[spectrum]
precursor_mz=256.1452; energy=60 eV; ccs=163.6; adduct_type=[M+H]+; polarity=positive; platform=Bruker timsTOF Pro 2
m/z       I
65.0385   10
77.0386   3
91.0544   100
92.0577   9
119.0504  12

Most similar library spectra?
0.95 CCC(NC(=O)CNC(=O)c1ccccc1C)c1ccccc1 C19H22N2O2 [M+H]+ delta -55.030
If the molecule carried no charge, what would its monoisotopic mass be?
255.1372
Candidate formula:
C15H17N3O
Assign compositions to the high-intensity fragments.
119.0504 C8H7O+, 91.0544 C7H7+
Do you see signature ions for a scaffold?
77.0386 = phenyl
Q: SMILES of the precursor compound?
Cc1ccc(C(=O)Nc2[nH]nc(C3CC3)c2C)cc1
